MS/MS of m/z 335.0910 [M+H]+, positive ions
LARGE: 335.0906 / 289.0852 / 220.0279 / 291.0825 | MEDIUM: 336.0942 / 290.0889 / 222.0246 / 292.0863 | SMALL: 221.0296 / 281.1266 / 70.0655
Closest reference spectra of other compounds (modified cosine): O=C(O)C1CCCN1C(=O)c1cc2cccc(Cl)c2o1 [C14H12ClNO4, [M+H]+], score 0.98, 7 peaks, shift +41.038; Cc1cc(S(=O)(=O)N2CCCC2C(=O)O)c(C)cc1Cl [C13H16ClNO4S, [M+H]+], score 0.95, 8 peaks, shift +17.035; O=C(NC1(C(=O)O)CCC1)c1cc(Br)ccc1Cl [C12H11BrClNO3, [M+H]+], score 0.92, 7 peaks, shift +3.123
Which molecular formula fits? C15H15ClN4O3
Annotated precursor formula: C15H16ClN4O3+
Top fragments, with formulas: 289.0852 C14H14ClN4O+; 220.0279 C10H7ClN3O+
Substructure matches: carboxylic acid; amide; benzene ring; pyrrolidine; aryl chloride
2D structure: N1(C(=O)c2nc(C)n(-c3ccc(Cl)cc3)n2)CCCC1C(=O)O
Which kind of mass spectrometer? Bruker timsTOF Pro 2
Energy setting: 20 eV
CCS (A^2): 176.6
